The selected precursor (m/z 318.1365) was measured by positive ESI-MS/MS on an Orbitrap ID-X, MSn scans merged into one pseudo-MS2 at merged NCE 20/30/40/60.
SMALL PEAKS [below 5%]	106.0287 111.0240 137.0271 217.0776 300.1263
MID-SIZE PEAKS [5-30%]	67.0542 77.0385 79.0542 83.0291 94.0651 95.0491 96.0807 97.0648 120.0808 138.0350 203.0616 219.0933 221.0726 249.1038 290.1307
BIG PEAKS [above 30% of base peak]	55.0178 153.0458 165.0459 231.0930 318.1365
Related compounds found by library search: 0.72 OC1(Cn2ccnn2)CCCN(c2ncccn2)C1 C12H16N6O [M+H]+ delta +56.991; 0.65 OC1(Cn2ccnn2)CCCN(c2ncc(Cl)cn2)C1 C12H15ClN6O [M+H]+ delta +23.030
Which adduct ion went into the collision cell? [M+H]+
Monoisotopic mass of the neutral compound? 317.1288
Formula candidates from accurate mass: C15H16FN5O2 (+1.3 ppm), C14H23NO5S (-1.5 ppm), C11H21F2NO7 (+1.9 ppm), C15H24FNOS2 (+2.8 ppm); 18 CHNOPSFCl formulas within 5 ppm
Formula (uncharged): C15H16FN5O2
Peak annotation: 231.0930 C13H12FN2O+, 165.0459 C8H6FN2O+, 153.0458 C7H6FN2O+, 97.0648 C6H9O+, 55.0178 C3H3O+
Annotation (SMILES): OC1(Cn2ccnn2)CCN(c2nc3c(F)cccc3o2)CC1
